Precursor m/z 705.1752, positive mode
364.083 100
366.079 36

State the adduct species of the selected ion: [2M+Na]+
Uncharged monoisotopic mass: 341.0931
Which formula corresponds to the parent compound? C18H16ClN3O2
Rings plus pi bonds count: 12
Instrument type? Bruker timsTOF Pro 2
Collision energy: stepped 20/40/60 eV
CCS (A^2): 263.9
